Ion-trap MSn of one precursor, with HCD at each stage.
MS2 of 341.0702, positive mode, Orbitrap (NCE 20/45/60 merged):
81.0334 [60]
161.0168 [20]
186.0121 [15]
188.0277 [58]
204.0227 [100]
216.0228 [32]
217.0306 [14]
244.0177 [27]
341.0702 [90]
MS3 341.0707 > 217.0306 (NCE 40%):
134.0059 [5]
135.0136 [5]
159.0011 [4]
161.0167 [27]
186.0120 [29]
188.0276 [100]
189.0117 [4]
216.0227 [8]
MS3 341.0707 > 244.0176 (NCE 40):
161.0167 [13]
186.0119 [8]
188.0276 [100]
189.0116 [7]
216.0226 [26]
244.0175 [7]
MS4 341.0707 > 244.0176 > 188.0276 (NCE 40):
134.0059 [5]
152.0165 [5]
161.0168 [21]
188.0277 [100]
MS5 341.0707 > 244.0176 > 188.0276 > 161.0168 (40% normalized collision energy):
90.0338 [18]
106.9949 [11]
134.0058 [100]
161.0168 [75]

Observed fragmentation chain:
C16H13N4O3S+ -(C5H7NO)-> C11H6N3O2S+ -(C2O2)-> C9H6N3S+ -(CHN)-> C8H5N2S+
ADDUCT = [M+H]+
FORMULA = C16H12N4O3S
SMILES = O=C(Cn1cnc2c(sc3ncccc32)c1=O)NCc1ccco1
NAME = N-(2-furylmethyl)-2-(4-oxopyrido[3',2':4,5]thieno[3,2-d]pyrimidin-3(4H)-yl)acetamide
